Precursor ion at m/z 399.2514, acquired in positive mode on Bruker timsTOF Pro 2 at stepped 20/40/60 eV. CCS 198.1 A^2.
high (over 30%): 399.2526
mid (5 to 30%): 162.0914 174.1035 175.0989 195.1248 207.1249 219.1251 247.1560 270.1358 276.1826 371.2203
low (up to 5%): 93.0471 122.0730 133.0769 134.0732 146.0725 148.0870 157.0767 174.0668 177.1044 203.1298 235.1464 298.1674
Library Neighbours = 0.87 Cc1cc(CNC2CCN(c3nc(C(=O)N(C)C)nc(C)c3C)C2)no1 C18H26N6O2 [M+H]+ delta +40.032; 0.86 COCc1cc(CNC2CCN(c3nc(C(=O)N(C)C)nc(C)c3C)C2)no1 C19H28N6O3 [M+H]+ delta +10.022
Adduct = [M+H]+
Neutral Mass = 398.2430
Candidate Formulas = C20H34F4O3 (-0.7 ppm), C19H35N4O3P (-1.4 ppm), C21H30N6O2 (+2.8 ppm), C16H36FN4O4P (-4.3 ppm), C16H39N4O3PS (-9.9 ppm); 55 CHNOPSFCl formulas within 10 ppm
Formula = C21H30N6O2
Fragments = 371.2203 C19H27N6O2+, 276.1826 C14H22N5O+, 270.1358 C14H16N5O+, 247.1560 C13H19N4O+, 219.1251 C11H15N4O+, 207.1249 C10H15N4O+, 175.0989 C9H11N4+, 174.1035 C10H12N3+
Rdbe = 10
Smiles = Cc1nc(C(=O)N(C)C)nc(N2CCC(NCc3cc(C4CCC4)on3)C2)c1C
